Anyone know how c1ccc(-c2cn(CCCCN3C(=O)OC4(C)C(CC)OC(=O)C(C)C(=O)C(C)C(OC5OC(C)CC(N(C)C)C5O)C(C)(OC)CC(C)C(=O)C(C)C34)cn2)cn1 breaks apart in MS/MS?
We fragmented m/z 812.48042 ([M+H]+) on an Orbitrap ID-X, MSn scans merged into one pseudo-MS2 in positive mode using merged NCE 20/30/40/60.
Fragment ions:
ions = {45.03344: 27, 57.05718: 7, 59.04892: 7, 72.08057: 81, 87.04387: 7, 88.07546: 11, 98.09619: 24, 116.07039: 19, 116.10670: 100, 123.08019: 11, 158.11739: 86, 655.36932: 8}
